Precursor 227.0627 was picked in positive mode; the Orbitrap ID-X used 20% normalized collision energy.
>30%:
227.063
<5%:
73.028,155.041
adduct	[M+H]+
formula	C10H8F2N2O2
smiles	O=C(O)CCn1cnc2cc(F)c(F)cc21
